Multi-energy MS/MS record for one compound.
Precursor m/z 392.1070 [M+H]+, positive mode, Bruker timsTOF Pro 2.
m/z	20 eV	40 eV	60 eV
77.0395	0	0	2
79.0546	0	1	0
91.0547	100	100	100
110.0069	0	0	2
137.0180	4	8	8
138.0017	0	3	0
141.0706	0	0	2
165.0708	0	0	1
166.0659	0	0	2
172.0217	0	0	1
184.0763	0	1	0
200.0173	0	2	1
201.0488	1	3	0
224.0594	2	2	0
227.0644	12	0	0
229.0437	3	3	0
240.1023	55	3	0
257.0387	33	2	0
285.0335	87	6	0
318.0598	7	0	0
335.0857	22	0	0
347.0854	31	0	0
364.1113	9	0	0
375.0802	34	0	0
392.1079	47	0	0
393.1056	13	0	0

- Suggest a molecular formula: C21H17N3O3S
- SMILES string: C(Oc1cccc(C(=O)NCc2ccccc2)c1)c1nc(-c2ccsc2)no1
